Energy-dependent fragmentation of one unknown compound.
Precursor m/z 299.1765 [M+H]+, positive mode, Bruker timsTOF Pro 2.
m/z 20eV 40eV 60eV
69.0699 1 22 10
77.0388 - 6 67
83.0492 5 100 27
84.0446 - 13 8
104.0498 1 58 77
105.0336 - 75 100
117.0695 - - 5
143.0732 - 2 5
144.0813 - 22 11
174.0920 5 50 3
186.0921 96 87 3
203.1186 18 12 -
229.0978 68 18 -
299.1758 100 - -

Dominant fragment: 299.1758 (C18H23N2O2+) at low energy, 105.0336 (C7H5O+) at high energy.
{"formula": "C18H22N2O2", "smiles": "o1c(-c2ccccc2)nc(CCNC(=O)C(C)C2CC2)c1C"}
